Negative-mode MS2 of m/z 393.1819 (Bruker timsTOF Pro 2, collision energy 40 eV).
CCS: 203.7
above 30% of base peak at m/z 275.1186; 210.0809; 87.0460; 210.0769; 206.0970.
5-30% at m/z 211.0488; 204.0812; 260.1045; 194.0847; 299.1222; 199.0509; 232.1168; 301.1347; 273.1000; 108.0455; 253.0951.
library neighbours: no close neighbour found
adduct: [M-H]-
candidate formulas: C23H26N2O4 (-0.2 ppm), C15H28ClFN6O3 (-0.9 ppm), C26H25F3 (-4.2 ppm), C14H31N6O3PS (-6.1 ppm), C24H24F2N2O (+8.9 ppm); 89 CHNOPSFCl formulas within 10 ppm
formula: C23H26N2O4
fragments: 275.1186 C18H15N2O-, 210.0809 C13H10N2O-, 206.0970 C15H12N-, 204.0812 C15H10N-, 87.0460 C4H7O2-
smiles: COCC1(O)CCOCC1NC(=O)c1cn(Cc2ccccc2)c2ccccc12
name: 1-benzyl-N-[4-hydroxy-4-(methoxymethyl)oxan-3-yl]-1H-indole-3-carboxamide
